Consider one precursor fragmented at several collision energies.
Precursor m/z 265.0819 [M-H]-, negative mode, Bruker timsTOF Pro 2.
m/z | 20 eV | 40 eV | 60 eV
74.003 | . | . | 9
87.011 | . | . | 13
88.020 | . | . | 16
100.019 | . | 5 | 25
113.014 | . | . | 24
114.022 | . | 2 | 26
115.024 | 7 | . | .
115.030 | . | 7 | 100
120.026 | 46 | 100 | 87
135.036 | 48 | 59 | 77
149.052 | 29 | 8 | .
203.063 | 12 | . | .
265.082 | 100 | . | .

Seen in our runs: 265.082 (C13H14FN2OS-) tops the low-energy scan, 115.030 (C7H3N2-) tops the high-energy scan.
formula: C13H15FN2OS
smiles: N#Cc1c(F)cccc1NCC1(O)CCSCC1
